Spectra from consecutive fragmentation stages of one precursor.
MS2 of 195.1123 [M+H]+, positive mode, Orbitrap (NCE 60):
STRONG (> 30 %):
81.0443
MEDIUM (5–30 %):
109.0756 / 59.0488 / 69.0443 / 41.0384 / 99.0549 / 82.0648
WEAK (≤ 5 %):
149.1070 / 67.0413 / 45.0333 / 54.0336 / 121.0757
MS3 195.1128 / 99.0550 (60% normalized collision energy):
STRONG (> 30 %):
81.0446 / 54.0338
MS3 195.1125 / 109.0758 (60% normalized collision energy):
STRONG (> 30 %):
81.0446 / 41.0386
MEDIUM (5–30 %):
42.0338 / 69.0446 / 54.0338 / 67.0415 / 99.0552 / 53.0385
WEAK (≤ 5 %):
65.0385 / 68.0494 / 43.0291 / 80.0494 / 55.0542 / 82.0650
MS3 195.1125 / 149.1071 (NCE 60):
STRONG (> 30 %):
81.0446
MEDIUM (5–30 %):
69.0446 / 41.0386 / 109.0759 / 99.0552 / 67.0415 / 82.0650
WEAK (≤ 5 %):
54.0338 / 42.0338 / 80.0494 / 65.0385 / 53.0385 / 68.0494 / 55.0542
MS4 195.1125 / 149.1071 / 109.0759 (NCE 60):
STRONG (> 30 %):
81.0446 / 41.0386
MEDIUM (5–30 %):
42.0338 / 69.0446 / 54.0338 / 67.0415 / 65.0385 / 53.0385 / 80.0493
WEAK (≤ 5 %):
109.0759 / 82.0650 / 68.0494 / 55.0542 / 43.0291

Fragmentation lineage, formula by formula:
C10H15N2O2+, minus C4H6O2 gives C6H9N2+
C10H15N2O2+, minus CH2O2 gives C9H13N2+, minus C3H4 gives C6H9N2+
Neutral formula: C10H14N2O2
Structure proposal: CC(C)(C(=O)O)n1ccc(C2CC2)n1
